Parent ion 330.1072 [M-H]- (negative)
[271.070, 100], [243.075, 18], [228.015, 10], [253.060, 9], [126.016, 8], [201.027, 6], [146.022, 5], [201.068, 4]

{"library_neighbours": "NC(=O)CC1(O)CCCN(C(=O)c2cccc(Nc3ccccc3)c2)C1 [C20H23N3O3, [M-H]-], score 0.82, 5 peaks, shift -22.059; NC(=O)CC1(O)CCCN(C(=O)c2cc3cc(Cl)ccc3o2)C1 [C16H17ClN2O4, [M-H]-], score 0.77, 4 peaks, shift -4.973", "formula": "C14H16F3N3O3", "smiles": "FC(F)(F)c1cccc(C(=O)N2CCCC(O)(CC(N)=O)C2)n1", "name": "2-{3-hydroxy-1-[6-(trifluoromethyl)pyridine-2-carbonyl]piperidin-3-yl}acetamide", "instrument": "Bruker timsTOF Pro 2", "collision_energy": "stepped 20/40/60 eV", "ccs": "169.6"}
